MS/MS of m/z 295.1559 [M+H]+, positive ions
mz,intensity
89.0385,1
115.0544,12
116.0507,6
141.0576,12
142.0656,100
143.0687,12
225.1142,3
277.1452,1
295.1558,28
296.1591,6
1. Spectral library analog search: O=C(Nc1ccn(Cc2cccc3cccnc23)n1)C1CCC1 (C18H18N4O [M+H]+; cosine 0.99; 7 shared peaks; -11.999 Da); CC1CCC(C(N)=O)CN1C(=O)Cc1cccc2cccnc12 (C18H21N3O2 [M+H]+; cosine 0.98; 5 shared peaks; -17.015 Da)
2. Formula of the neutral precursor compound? C17H18N4O
3. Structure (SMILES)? CCCC(=O)Nc1ccn(Cc2cccc3cccnc23)n1
4. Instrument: Bruker timsTOF Pro 2
5. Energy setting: 20/40/60 eV combined
6. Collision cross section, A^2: 167.2
